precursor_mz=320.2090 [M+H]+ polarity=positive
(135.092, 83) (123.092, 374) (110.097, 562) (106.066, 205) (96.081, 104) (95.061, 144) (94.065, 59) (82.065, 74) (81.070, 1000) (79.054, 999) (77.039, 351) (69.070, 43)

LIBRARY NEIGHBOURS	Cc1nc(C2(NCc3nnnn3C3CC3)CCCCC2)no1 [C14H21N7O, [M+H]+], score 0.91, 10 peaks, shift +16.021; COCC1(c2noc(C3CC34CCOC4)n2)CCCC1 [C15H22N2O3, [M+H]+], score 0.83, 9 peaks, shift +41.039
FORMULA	C16H25N5O2
FRAGMENTS	123.092 C7H11N2+, 110.097 C7H12N+, 81.070 C6H9+, 79.054 C6H7+, 77.039 C6H5+
SMILES	Cc1nc(C2(NCc3noc(C(C)(C)C)n3)CCCCC2)no1
INSTRUMENT	Bruker timsTOF Pro 2
COLLISION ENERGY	60 eV
CCS	182.7
